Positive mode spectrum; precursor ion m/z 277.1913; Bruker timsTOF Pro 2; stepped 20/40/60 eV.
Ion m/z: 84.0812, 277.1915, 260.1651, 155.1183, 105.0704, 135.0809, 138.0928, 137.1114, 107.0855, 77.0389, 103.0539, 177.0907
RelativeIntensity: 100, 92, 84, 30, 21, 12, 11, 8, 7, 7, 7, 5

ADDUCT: [M+H]+
FORMULA: C16H24N2O2
PRECURSOR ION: C16H25N2O2+
FRAGMENTS: 260.1651 C16H22NO2+, 155.1183 C8H15N2O+, 84.0812 C5H10N+
DIAGNOSTIC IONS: 84.0812 = tetrahydropyridinium (piperidine type); 77.0389 = phenyl
SMILES: Cc1ccc(OCCC(=O)N2CCCC(N)C2)cc1C
NAME: 1-(3-aminopiperidin-1-yl)-3-(3,4-dimethylphenoxy)propan-1-one
